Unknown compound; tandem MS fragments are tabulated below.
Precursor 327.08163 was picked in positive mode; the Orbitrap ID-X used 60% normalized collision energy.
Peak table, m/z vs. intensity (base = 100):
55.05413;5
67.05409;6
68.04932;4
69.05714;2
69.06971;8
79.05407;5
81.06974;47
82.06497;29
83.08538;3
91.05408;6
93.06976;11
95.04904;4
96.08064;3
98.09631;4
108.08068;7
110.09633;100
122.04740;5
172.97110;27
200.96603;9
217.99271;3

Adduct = [M+H]+
Neutral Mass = 326.0742
Fragments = 110.09633 C7H12N+; 82.06497 C5H8N+; 81.06974 C6H9+
Formula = C13H19BrN4O
Rdbe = 6
Groups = amide; secondary amine; pyrrolidine; pyrazole; aryl bromide
Smiles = Cn1ncc(Br)c1CC(=O)NC12CCCC1NCC2
